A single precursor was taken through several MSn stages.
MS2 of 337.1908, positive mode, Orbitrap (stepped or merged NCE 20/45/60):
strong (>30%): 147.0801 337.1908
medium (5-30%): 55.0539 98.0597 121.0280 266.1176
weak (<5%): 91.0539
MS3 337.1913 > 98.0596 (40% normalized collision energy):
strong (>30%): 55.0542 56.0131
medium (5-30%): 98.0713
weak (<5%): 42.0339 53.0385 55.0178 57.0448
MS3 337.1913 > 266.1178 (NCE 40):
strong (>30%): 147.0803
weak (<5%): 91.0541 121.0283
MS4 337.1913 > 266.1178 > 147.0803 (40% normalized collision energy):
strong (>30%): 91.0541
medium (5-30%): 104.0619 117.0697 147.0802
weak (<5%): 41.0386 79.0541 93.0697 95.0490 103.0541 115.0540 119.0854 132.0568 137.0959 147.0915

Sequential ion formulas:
C21H25N2O2+ -(C16H17NO)-> C5H8NO+
C21H25N2O2+ -(C4H9N)-> C17H16NO2+ -(C7H5NO)-> C10H11O+
Adduct: [M+H]+
Formula: C21H24N2O2
Smiles: CC(C)c1ccc(C(=O)Nc2ccc(C(=O)N3CCCC3)cc2)cc1
